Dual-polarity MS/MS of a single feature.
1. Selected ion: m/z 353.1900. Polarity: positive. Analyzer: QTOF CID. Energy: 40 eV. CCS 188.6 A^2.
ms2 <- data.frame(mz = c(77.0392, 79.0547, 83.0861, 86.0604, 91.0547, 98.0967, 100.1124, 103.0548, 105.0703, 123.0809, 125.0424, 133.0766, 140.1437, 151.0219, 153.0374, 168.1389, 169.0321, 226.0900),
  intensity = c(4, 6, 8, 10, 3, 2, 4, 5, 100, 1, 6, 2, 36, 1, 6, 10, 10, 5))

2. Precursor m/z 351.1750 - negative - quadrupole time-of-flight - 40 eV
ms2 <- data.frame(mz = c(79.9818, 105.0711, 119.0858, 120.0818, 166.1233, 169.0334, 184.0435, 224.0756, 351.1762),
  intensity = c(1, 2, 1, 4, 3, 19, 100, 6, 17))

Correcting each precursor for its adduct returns 352.1827 from 353.1900 as [M+H]+, 352.1823 from 351.1750 as [M-H]-.
Question: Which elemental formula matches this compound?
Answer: C18H28N2O3S
Question: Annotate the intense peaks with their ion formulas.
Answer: from the [M-H]- precursor, 224.0756 C11H14NO2S-; 184.0435 C8H10NO2S-; 169.0334 C8H9O2S-; 166.1233 C10H16NO-; 120.0818 C8H10N-
Question: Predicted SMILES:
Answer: Cc1ccc(C)c(S(=O)(=O)NC(C)(C)C(=O)NCC2CCCC2)c1
